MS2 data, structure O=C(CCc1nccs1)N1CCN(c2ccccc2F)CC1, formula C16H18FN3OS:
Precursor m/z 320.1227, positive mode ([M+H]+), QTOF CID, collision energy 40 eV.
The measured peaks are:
mass/charge height      Annotation
185.058     0.20
165.051     0.19
142.013     0.06
140.017     1.00        C6H6NOS+
112.022     0.48        C5H6NS+
98.006      0.18        C4H4NS+
96.055      0.03
CCS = 177.0
